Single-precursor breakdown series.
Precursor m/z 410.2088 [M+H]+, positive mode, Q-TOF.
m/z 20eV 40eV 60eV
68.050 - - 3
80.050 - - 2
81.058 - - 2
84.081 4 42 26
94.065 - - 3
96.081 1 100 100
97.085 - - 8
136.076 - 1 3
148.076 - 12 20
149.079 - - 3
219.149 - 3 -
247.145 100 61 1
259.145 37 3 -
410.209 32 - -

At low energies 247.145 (C14H19N2O2+) dominates the spectrum; 96.081 (C6H10N+) does so at high energies.
fragments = 259.145 C15H19N2O2+, 247.145 C14H19N2O2+, 148.076 C9H10NO+, 96.081 C6H10N+, 84.081 C5H10N+
formula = C23H27N3O4
smiles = COc1ccccc1NC(=O)CN1CCCCC1C(=O)Nc1ccc2c(c1)CCO2
